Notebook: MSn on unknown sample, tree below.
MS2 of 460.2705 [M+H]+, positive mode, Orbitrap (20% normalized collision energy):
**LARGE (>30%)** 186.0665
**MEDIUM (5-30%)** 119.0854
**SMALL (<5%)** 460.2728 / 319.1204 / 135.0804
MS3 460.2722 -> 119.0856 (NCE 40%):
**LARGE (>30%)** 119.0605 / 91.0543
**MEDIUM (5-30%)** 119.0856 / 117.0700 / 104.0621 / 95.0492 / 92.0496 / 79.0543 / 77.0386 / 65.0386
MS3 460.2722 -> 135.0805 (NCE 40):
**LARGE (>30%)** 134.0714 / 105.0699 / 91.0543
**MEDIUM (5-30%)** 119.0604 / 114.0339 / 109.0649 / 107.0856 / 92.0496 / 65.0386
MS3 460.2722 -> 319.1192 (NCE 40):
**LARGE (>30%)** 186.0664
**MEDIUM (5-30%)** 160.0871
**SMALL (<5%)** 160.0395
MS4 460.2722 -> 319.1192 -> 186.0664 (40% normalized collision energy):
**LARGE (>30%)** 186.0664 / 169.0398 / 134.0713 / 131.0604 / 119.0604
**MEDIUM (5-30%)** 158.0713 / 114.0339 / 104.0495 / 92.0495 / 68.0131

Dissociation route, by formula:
C27H34N5O2+ -(C18H23N5O)-> C9H11O+
C27H34N5O2+ -(C9H19N)-> C18H15N4O2+ -(C8H7NO)-> C10H8N3O+
formula: C27H33N5O2
smiles: c1cc(C(=O)NCCCC2CCCCC2)ccc1CNC(=O)c1cnn(-c2ccccc2)c1N
